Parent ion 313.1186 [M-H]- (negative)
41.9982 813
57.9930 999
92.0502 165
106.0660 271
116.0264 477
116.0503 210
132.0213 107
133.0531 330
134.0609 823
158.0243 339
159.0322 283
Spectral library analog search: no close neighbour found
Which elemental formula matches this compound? C17H18N2O4
Any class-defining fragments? 41.9982 = cyanate
Rings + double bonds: 10
What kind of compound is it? Benzene and substituted derivatives / Phenylacetamides
Can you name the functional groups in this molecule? amide, alcohol, benzene ring
Structure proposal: O=C(NO)c1ccc(CC(=O)N(CCO)c2ccccc2)cc1
Library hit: HPOB
Which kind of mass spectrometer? Orbitrap ID-X
Which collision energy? 60% (normalized)
